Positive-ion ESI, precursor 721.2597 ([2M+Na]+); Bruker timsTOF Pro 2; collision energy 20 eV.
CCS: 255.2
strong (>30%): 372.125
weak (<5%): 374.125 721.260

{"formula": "C18H23NO4S", "precursor_ion": "C36H46N2NaO8S2+", "fragments": "372.125 C18H23NNaO4S+"}
